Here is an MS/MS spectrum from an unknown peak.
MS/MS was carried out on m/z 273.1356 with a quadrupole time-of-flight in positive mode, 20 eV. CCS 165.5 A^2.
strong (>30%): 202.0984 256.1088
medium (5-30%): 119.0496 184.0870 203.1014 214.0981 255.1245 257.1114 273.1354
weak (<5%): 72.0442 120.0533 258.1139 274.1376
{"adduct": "[M+H]+", "neutral_mass": "272.1273", "precursor_ion": "C14H17N4O2+", "fragments": "256.1088 C14H14N3O2+, 202.0984 C11H12N3O+, 119.0496 C8H7O+", "neutral_losses": "H3N (ammonia) to 256.1088", "formula": "C14H16N4O2", "rdbe": "9", "groups": "amide, benzene ring, pyrazole", "smiles": "Cc1ccc(C(=O)Nc2ccn(CCC(N)=O)n2)cc1", "name": "N-[1-(2-carbamoylethyl)-1H-pyrazol-3-yl]-4-methylbenzamide"}
